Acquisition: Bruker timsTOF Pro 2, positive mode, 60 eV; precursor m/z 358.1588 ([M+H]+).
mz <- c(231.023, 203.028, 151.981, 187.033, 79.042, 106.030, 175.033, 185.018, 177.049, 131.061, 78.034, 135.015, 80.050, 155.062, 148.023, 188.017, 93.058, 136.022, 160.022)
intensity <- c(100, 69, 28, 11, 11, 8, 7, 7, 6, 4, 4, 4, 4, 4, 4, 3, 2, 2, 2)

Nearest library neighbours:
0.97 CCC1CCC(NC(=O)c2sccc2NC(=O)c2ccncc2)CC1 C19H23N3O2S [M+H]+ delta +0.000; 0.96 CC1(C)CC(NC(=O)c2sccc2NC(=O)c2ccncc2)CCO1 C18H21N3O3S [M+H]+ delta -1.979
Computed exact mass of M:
357.1511
State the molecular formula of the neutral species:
C19H23N3O2S
Report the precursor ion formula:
C19H24N3O2S+
Peak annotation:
203.028 C10H7N2OS+; 187.033 C10H7N2S+; 151.981 C6H2NO2S+
How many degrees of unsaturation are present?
10
What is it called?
N-{2-[(4,4-dimethylcyclohexyl)carbamoyl]thiophen-3-yl}pyridine-4-carboxamide
SMILES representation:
CC1(C)CCC(NC(=O)c2sccc2NC(=O)c2ccncc2)CC1
